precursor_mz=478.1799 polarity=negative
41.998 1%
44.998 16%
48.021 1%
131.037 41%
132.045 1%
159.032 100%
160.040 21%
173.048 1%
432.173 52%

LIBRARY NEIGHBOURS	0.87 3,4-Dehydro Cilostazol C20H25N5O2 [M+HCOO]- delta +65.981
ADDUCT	[M+HCOO]-
FORMULA	C25H27N3O2S
FRAGMENTS	432.173 C25H26N3O2S-; 131.037 C8H5NO-
CLASS	Organoheterocyclic compounds > Diazinanes > Piperazines
GROUPS	tertiary amine, aniline nitrogen, benzene ring, pyridine, piperazine, thiophene
SMILES	O=c1ccc2ccc(OCCCCN3CCN(c4cccc5sccc45)CC3)cc2[nH]1
NAME	Brexpiprazole
INSTRUMENT	Orbitrap ID-X, MSn scans merged into one pseudo-MS2
COLLISION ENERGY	NCE 15/20/40/60 merged
